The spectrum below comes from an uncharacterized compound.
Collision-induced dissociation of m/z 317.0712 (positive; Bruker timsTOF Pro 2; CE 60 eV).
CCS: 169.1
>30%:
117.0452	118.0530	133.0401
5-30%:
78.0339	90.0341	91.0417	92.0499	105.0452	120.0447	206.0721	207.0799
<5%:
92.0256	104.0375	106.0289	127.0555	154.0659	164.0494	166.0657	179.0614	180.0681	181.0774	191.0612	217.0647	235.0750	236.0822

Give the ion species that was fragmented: [M+H]+
Neutral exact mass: 316.0630
Parent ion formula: C14H13N4O3S+
Determine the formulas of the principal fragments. 133.0401 C7H5N2O+, 118.0530 C7H6N2+, 117.0452 C7H5N2+
Note: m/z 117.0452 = C7H5N2+
What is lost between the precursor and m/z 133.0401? C7H8N2O2S
What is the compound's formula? C14H12N4O3S
double_bond_equivalents: 11
Groups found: amide; aniline nitrogen; sulfonamide; benzene ring; pyridine
Structural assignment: NC(=O)c1ccccc1NS(=O)(=O)c1c[nH]c2ncccc12
